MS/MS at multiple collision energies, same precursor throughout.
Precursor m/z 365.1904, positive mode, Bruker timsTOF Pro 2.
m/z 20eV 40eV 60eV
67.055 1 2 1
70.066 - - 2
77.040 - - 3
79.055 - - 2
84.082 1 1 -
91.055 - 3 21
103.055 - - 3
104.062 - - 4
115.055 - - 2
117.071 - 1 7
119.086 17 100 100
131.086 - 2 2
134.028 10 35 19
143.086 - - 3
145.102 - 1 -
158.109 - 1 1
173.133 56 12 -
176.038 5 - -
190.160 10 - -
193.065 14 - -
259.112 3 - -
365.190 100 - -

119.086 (C9H11+) becomes the base peak at high energy, while 365.190 (C19H29N2O3S+) holds that role at low energy.
What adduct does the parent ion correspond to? [M+H]+
Best-fit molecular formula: C19H28N2O3S
What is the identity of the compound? N-{[1-(3,4-dimethylphenyl)cyclobutyl]methyl}-3-(1,1-dioxo-1lambda6,2-thiazolidin-2-yl)propanamide
Any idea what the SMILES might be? Cc1ccc(C2(CNC(=O)CCN3CCCS3(=O)=O)CCC2)cc1C
